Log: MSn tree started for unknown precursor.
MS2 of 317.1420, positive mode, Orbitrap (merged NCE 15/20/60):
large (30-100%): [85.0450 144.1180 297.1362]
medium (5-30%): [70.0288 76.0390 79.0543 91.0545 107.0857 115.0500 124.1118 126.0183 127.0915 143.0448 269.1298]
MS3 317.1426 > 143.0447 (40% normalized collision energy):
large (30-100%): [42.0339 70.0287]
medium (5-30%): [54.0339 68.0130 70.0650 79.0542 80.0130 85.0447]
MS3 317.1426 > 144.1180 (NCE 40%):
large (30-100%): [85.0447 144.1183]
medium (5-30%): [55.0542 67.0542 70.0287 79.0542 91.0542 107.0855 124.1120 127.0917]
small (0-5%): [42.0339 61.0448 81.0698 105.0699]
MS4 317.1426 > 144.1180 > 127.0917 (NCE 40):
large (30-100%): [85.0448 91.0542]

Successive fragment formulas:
C13H19F2N4O3+ -(C5H4FN3O3)-> C8H15FN+ -(H3N)-> C8H12F+
{"adduct": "[M+H]+", "formula": "C13H18F2N4O3", "smiles": "CC(NC(=O)c1cn(CC(=O)O)nn1)C1CCC(F)(F)CC1"}
